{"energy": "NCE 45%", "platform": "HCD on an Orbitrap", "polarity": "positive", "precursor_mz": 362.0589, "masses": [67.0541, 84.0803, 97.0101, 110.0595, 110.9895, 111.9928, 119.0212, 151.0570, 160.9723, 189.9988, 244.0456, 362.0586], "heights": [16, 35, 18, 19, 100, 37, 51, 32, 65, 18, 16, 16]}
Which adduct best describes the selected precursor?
[M+Na]+
Calculate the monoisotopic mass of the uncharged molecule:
339.0711
Which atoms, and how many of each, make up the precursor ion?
C14H17N3NaO3S2+
Annotate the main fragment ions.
244.0456 C10H14NO2S2+; 189.9988 C6H8NO2S2+; 160.9723 C5H5O2S2+; 119.0212 C4H4N2NaO+; 97.0101 C5H5S+; 84.0803 C5H10N+; 67.0541 C5H7+
Proposed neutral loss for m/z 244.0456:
C4H3N2NaO
Class-specific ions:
84.0803 = tetrahydropyridinium (piperidine type)
Determine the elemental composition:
C14H17N3O3S2
List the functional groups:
sulfonamide, piperidine, thiophene, pyrimidine
Top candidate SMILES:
Cc1ccc(S(=O)(=O)N2CCCC(Oc3ncccn3)C2)s1
